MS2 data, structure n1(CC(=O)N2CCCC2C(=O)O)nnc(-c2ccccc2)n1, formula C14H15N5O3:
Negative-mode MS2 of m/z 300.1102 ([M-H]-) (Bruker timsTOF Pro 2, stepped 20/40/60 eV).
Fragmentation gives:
Big peaks [over 30%]:
117.046,145.052 [C7H5N4-]
Mid-size peaks [5 to 30%]:
89.040,114.056 [C5H8NO2-]
Small peaks [up to 5%]:
185.047 [C9H5N4O-],300.109 [C14H14N5O3-]
Ion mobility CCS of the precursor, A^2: 177.7
